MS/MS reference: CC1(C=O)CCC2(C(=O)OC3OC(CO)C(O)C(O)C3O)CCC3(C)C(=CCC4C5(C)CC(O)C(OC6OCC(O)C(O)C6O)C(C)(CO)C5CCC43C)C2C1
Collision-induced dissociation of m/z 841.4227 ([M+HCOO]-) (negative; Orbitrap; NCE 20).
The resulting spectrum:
Large, >30%: m/z 161.045,633.363
Medium, 5-30%: m/z 113.024
